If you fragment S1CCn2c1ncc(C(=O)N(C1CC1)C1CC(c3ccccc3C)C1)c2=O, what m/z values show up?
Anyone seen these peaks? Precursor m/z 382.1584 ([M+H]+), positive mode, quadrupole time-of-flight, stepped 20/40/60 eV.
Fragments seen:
86.006,6.0 / 105.070,7.9 (C8H9+) / 113.017,15.4 (C4H5N2S+) / 130.078,6.2 (C10H10+)
145.102,22.4 (C11H13+) / 181.007,100.0 (C7H5N2O2S+) / 238.065,8.2 / 382.159,8.0 (C21H24N3O2S+)
CCS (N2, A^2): 196.7
